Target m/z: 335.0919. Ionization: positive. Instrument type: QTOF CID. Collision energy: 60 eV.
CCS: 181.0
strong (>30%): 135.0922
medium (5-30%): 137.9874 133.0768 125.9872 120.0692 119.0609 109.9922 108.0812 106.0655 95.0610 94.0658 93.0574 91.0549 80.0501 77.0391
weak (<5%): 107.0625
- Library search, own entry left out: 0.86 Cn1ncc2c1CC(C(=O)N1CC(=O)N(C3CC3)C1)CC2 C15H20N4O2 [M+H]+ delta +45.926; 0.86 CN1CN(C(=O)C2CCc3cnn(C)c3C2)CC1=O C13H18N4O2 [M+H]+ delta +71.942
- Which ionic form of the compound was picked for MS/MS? [M+H]+
- Formulas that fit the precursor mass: C10H23O8PS (-1.5 ppm), C12H18N2O7S (+3.4 ppm), C15H15ClN4O3 (+4.1 ppm); 97 CHNOPSFCl formulas within 10 ppm
- Provide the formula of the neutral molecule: C15H15ClN4O3
- Elemental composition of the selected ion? C15H16ClN4O3+
- Product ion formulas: 135.0922 C8H11N2+, 119.0609 C7H7N2+, 94.0658 C6H8N+, 93.0574 C6H7N+, 77.0391 C6H5+
- Informative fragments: 77.0391 = phenyl
- Best-matching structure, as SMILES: Cn1ncc2c1CCCC2NC(=O)c1ccc([N+](=O)[O-])cc1Cl
- What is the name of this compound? 2-chloro-N-(1-methyl-4,5,6,7-tetrahydro-1H-indazol-4-yl)-4-nitrobenzamide
